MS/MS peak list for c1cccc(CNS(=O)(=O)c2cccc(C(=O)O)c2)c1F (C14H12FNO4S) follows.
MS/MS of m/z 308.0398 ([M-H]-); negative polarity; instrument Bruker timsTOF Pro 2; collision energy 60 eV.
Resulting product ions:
+++ (30-100%): 95.0305; 63.9630; 64.9712
++ (5-30%): 75.0244; 118.0292; 78.9732; 118.0328
+ (0-5%): 150.0015; 188.0179; 79.9824
CCS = 162.9
